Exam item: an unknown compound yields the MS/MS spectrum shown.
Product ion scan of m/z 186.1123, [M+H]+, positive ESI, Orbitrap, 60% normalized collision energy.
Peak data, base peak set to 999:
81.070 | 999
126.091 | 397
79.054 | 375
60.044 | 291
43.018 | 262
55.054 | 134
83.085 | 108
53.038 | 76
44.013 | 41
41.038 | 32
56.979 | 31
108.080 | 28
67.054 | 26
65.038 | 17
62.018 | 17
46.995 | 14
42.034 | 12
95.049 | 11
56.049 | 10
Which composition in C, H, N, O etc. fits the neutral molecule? C9H15NO3. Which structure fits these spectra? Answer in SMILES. CC(=O)NC1CCC(C(=O)O)CC1.
